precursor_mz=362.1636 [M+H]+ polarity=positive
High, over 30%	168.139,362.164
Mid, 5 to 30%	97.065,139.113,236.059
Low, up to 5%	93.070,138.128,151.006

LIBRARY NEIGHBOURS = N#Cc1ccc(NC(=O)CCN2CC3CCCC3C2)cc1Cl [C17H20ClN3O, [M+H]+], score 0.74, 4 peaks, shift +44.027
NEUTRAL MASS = 361.1557
FORMULA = C19H24ClN3O2
FRAGMENTS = 236.059 C11H11ClN3O+; 168.139 C10H18NO+; 139.113 C9H15O+
SMILES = CC1(C)CN(CCC(=O)Nc2ccc(C#N)c(Cl)c2)C1C1CCCO1
INSTRUMENT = Bruker timsTOF Pro 2
COLLISION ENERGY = 20/40/60 eV combined
CCS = 194.1
